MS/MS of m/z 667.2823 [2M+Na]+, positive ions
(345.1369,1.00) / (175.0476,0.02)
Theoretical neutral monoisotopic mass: 322.1463. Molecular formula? C15H22N4O2S. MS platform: Bruker timsTOF Pro 2. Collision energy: 20 eV. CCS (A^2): 273.2.
